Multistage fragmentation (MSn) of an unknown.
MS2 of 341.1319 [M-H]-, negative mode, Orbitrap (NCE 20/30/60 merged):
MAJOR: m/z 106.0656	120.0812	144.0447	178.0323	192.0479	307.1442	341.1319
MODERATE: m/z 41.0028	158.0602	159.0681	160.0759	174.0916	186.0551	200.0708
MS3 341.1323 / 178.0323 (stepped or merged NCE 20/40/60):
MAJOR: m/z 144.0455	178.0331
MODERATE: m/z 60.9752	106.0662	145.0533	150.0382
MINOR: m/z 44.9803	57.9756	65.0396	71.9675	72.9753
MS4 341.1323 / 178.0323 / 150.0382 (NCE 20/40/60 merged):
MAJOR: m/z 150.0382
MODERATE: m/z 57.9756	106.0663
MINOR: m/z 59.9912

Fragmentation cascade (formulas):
C19H21N2O2S-, minus C10H13NO gives C9H8NOS-, minus CO gives C8H8NS-
Q: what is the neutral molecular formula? C19H22N2O2S
Inferred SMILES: CCc1ccccc1NC(=O)CSCC(=O)Nc1ccc(C)cc1
